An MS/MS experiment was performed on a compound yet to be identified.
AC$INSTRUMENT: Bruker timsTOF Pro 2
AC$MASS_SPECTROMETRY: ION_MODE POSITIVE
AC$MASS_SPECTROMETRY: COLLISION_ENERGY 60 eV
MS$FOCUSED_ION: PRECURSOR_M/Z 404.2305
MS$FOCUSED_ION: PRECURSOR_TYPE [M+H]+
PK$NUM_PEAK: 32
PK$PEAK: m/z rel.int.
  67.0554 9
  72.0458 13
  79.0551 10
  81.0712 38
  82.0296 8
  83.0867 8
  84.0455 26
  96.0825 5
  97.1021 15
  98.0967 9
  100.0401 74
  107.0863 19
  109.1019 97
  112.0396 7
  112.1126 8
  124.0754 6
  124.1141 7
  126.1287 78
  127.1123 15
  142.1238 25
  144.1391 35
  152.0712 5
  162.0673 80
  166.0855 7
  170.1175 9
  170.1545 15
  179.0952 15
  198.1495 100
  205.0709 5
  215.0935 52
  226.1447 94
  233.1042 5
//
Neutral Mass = 403.2220
Precursor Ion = C20H30N5O4+
Fragments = 226.1447 C12H20NO3+, 198.1495 C11H20NO2+, 162.0673 C8H8N3O+, 126.1287 C8H16N+, 109.1019 C8H13+
Formula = C20H29N5O4
Rdbe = 9
Groups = amide, alcohol, pyridine, pyrrolidine, imidazole
Smiles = C(CC)C1(CO)CCN(C(=O)CCC(=O)Nc2ccc3c(n2)n(C)c(=O)n3C)C1
